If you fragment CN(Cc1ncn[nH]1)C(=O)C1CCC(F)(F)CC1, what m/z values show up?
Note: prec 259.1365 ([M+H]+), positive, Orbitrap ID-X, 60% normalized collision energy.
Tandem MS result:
| m/z | rel. int. | ion |
|---|---|---|
| 113.082 | 259 | C4H9N4+ |
| 100.050 | 26 |  |
| 99.060 | 846 | C6H8F+ |
| 95.049 | 45 | C6H7O+ |
| 79.054 | 397 | C6H7+ |
| 70.040 | 999 | C2H4N3+ |
| 59.029 | 40 | C3H4F+ |
| 55.054 | 95 | C4H7+ |
| 44.049 | 135 | C2H6N+ |
